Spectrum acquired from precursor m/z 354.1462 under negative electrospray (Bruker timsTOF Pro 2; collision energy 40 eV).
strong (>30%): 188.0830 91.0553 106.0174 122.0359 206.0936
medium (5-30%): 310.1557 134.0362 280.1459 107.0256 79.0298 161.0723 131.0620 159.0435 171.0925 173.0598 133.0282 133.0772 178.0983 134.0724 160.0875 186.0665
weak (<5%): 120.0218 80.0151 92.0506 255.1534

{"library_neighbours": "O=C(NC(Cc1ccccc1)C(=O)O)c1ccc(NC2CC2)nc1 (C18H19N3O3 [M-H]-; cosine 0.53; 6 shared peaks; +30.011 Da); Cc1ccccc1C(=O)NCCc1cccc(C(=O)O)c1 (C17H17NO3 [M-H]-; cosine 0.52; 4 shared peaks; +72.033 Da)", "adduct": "[M-H]-", "neutral_mass": "355.1532", "candidate_formulas": "C19H21N3O4 (+0.8 ppm), C16H22FN3O5 (-2.5 ppm), C17H18FN7O (-6.2 ppm); 59 CHNOPSFCl formulas within 10 ppm", "formula": "C19H21N3O4", "fragments": "188.0830 C10H10N3O-, 106.0174 C5H2N2O-, 91.0553 C7H7-", "smiles": "O=C(O)c1cnc(C(=O)N2CCC(OCCc3ccccc3)CC2)cn1"}
